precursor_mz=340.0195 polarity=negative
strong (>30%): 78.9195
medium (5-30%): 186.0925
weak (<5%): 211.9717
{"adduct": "[M-H]-", "neutral_mass": "341.0263", "formula": "C14H16BrNO4", "diagnostic_ions": "78.9195 = bromide", "smiles": "COc1ccc(C(C)NC(=O)C2(C(=O)O)CC2)cc1Br", "instrument": "Bruker timsTOF Pro 2", "collision_energy": "40 eV", "ccs": "178.7"}
